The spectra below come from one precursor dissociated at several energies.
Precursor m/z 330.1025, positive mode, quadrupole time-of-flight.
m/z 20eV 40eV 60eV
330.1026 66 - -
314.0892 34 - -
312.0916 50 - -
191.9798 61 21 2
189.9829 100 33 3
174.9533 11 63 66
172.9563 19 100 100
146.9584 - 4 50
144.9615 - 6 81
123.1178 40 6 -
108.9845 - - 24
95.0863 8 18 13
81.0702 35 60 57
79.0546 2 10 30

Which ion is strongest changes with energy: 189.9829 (C7H6Cl2NO+) at the low end, 172.9563 (C7H3Cl2O+) at the high end.
1. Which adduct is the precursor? [M+H]+
2. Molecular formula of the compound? C16H21Cl2NO2
3. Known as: 2,4-dichloro-N-(1-cyclohexyl-3-hydroxypropyl)benzamide
4. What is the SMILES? O=C(NC(CCO)C1CCCCC1)c1ccc(Cl)cc1Cl
